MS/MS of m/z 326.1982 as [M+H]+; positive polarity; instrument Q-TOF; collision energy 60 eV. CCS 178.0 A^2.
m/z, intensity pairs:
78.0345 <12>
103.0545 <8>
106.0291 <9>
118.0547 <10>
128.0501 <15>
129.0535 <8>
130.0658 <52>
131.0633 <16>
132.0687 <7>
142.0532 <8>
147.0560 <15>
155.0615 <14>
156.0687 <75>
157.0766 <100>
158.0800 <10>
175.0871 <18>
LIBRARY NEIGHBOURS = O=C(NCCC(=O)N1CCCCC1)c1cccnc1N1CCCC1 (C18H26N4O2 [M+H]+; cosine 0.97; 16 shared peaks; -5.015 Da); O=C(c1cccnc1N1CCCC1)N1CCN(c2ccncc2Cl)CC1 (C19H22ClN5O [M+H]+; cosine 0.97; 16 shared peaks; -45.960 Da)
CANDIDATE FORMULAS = C15H24FN5O2 (-1.5 ppm), C18H23N5O (+2.0 ppm), C13H29FN3O3P (-6.6 ppm); 21 CHNOPSFCl formulas within 10 ppm
FORMULA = C18H23N5O
FRAGMENTS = 157.0766 C10H9N2+; 156.0687 C10H8N2+; 130.0658 C9H8N+
GROUPS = amide; pyridine; pyrrolidine; pyrazole
SMILES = Cc1cnn(C2CCN(C(=O)c3cccnc3N3CCCC3)C2)c1
